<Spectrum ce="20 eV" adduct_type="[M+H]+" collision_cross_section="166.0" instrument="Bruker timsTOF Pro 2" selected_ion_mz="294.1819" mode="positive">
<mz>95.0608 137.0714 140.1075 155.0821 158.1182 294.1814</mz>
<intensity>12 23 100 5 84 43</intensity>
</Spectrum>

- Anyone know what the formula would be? C15H23N3O3
- Peak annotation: 158.1182 C8H16NO2+; 140.1075 C8H14NO+; 137.0714 C7H9N2O+; 95.0608 C5H7N2+
- 2D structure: Cn1cc(CCC(=O)N2CCCCC2CCC(=O)O)cn1
